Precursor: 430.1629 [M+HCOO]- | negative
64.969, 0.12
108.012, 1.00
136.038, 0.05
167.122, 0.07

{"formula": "C15H26F3N3O3S", "smiles": "CC1(C)CC(CNC(=O)N2CC(C(F)(F)F)C(S(=O)(=O)N(C)C)C2)C1", "name": "(3S,4S)-N-[(3,3-dimethylcyclobutyl)methyl]-3-(dimethylsulfamoyl)-4-(trifluoromethyl)pyrrolidine-1-carboxamide", "instrument": "Bruker timsTOF Pro 2", "collision_energy": "40 eV", "ccs": "193.1"}
